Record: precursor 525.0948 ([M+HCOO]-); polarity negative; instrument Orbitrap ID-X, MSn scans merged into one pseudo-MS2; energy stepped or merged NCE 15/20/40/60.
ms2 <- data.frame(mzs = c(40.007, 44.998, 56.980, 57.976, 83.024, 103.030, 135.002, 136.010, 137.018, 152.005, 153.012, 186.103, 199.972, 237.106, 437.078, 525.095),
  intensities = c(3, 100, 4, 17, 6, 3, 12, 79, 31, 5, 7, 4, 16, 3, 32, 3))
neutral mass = 480.0960
formula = C20H24N4O4S3
smiles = Cc1nc(-c2cc(S(=O)(=O)N3CCC(C(=O)NCCc4cccs4)CC3)c(C)s2)no1
